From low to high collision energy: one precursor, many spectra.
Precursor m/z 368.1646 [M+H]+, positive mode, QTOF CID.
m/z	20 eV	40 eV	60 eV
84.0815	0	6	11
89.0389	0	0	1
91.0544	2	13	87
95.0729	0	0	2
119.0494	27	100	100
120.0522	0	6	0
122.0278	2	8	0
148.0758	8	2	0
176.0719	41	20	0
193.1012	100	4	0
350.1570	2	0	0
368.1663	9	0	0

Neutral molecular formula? C17H25N3O4S. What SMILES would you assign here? CCS(=O)(=O)N1CCC(NC(=O)CNC(=O)c2ccc(C)cc2)CC1. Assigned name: N-[1-(ethanesulfonyl)piperidin-4-yl]-2-[(4-methylphenyl)formamido]acetamide.
